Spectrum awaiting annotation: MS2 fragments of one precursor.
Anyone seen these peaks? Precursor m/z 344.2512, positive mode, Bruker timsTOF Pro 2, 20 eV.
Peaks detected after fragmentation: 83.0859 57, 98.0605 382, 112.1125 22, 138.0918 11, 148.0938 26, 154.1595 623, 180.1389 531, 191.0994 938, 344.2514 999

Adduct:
[M+H]+
Proposed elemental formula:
C18H31F2N3O
Identify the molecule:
1-cyclohexyl-1-(cyclopropylmethyl)-3-[1-(2,2-difluoroethyl)piperidin-4-yl]urea
Propose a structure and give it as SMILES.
O=C(NC1CCN(CC(F)F)CC1)N(CC1CC1)C1CCCCC1
